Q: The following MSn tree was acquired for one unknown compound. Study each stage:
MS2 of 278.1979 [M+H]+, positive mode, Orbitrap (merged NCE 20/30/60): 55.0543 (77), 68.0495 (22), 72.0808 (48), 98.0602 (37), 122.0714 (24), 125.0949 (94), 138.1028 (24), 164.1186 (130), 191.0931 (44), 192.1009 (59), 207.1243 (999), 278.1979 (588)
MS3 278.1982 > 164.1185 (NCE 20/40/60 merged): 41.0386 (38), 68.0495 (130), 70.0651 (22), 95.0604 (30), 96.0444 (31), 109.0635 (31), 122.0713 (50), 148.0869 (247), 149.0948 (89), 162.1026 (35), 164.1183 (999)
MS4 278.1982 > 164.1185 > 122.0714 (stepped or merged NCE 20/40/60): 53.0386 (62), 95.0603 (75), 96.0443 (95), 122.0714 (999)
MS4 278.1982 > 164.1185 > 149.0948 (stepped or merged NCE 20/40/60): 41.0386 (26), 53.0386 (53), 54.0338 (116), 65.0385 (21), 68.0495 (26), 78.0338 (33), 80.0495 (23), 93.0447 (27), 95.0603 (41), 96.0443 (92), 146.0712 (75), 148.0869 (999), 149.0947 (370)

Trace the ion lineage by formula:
C14H24N5O+ -(C5H10N2O)-> C9H14N3+ -(C3H6)-> C6H8N3+
C14H24N5O+ -(C5H10N2O)-> C9H14N3+ -(CH3)-> C8H11N3+
Question: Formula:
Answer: C14H23N5O
Question: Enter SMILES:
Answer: C(=O)(NC1CCc2nnc(C(C)C)n2C1)N1CCCC1
